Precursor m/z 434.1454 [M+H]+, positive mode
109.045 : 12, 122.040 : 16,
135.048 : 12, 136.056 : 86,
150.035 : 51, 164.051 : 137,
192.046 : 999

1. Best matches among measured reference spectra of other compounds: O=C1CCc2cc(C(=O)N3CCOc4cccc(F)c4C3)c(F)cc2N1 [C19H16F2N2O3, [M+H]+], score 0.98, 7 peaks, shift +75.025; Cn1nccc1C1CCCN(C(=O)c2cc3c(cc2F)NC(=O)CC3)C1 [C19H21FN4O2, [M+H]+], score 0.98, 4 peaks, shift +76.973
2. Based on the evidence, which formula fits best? C22H22ClF2N3O2
3. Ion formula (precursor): C22H23ClF2N3O2+
4. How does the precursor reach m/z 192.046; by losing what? C12H16ClFN2
5. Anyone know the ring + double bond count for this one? 12
6. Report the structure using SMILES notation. O=C1CCc2cc(C(=O)NCC(c3c(F)cccc3Cl)N3CCCC3)c(F)cc2N1
7. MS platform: Bruker timsTOF Pro 2
8. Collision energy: 60 eV
9. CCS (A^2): 202.9
